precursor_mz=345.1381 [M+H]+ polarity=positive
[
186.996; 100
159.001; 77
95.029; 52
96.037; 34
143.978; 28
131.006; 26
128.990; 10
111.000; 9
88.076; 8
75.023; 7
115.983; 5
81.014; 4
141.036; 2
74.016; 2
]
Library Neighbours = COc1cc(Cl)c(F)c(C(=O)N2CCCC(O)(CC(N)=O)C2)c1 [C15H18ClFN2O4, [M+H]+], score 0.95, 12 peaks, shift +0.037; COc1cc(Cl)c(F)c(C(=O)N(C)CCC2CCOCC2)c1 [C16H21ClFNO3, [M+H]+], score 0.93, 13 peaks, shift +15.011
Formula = C16H22ClFN2O3
Smiles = COc1cc(Cl)c(F)c(C(=O)NCC(C)(C)N2CCOCC2)c1
Instrument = Bruker timsTOF Pro 2
Collision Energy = 60 eV
Ccs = 179.7
